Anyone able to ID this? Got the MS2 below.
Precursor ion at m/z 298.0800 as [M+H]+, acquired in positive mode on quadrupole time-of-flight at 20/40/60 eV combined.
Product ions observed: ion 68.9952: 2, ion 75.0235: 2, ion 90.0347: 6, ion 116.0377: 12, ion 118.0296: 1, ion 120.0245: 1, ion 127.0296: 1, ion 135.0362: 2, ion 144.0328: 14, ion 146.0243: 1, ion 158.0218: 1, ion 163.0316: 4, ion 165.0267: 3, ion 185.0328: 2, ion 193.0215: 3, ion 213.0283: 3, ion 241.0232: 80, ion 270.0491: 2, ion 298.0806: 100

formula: C13H10F3N3O2
smiles: O=C(c1ccc(-c2noc(C(F)(F)F)n2)cc1)N1CCC1
